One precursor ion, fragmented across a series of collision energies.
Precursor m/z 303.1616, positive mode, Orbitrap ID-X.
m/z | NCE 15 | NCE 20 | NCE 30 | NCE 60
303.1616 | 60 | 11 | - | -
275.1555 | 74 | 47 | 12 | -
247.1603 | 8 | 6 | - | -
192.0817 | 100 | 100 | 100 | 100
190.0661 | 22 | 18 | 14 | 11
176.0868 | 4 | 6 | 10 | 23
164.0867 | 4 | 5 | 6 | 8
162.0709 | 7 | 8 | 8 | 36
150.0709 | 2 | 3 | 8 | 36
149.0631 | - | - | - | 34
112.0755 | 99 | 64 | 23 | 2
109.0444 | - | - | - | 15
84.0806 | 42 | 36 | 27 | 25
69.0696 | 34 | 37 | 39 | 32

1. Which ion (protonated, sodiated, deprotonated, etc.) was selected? [M+H]+
2. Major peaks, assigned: 112.0755 C6H10NO+; 109.0444 C7H6F+; 84.0806 C5H10N+; 69.0696 C5H9+
3. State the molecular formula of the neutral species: C16H19FN4O
4. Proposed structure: Cc1c(F)cccc1-n1nnc(C(=O)N2CCCCC2)c1C
